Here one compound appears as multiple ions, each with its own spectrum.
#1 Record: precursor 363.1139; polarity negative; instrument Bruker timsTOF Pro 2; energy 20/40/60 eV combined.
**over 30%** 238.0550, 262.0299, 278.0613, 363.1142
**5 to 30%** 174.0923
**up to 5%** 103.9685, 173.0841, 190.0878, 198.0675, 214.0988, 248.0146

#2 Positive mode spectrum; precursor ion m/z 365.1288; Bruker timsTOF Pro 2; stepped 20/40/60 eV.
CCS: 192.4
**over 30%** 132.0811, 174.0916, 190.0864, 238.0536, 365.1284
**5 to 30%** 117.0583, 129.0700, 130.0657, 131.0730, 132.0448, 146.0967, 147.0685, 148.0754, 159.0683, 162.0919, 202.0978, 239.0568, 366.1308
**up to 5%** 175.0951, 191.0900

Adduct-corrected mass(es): 364.1212 from 363.1139 as [M-H]-; 364.1215 from 365.1288 as [M+H]+.
Formula: C16H20N4O4S
Fragments: from the [M+H]+ precursor, 238.0536 C11H12NO3S+; 174.0916 C11H12NO+; 132.0811 C9H10N+; 131.0730 C9H9N+; 130.0657 C9H8N+
Smiles: c1cc(S(=O)(=O)Nc2nnc(C(C)C)o2)cc2c1NC(=O)CC2(C)C
